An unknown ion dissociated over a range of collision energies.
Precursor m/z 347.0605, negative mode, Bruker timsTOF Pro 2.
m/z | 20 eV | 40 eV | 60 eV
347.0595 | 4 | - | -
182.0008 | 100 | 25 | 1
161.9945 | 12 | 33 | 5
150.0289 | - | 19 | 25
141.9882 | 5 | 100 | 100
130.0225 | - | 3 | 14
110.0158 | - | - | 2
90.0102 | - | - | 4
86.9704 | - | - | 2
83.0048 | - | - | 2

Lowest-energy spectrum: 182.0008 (C4H3F3N3S-) on top. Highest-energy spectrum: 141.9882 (C4HFN3S-) on top.
Which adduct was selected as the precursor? [M-H]-. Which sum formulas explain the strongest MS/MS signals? 182.0008 C4H3F3N3S-, 161.9945 C4H2F2N3S-, 150.0289 C4H3F3N3-, 141.9882 C4HFN3S-, 130.0225 C4H2F2N3-. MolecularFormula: C13H12F4N4OS. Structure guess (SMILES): O=C(CCSc1nncn1CC(F)(F)F)Nc1cccc(F)c1.
